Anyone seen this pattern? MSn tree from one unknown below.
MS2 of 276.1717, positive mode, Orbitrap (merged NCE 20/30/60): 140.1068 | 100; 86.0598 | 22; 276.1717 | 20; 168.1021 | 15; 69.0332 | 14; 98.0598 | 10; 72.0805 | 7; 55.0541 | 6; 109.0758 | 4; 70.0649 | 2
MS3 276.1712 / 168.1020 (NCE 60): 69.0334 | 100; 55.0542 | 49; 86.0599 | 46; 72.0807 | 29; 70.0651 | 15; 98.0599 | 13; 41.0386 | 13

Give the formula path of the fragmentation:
C15H22N3O2+, minus C6H8N2 gives C9H14NO2+
{"adduct": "[M+H]+", "formula": "C15H21N3O2", "smiles": "Cc1ccncc1NC(=O)C(C(C)C)N1CCCC1=O"}
